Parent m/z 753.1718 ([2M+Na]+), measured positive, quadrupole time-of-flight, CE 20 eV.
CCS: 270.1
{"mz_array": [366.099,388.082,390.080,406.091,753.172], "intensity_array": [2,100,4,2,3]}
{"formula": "C15H18F3NO4S", "rdbe": "6"}
